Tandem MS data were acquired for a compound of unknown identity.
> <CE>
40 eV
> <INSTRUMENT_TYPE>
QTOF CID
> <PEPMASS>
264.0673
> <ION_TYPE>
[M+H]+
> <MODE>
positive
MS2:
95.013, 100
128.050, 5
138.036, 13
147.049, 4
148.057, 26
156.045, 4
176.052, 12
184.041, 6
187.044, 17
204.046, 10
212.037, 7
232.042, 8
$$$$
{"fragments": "187.044 C11H6FNO+, 176.052 C10H7FNO+, 138.036 C7H5FNO+", "formula": "C13H10FNO4", "groups": "ester, amide, methoxy, benzene ring, furan, aryl fluoride", "smiles": "COC(=O)c1ccc(F)c(NC(=O)c2ccoc2)c1"}
